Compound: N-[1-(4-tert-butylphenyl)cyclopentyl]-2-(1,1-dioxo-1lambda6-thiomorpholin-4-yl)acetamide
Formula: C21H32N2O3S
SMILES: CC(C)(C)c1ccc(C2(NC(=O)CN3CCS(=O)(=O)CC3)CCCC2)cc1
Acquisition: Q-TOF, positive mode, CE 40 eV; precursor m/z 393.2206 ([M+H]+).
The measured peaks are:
30-100% | 147.117 [C11H15+] 148.042 [C5H10NO2S+] 201.164 [C15H21+]
5-30% | 193.066
0-5% | 145.100 [C11H13+] 145.104
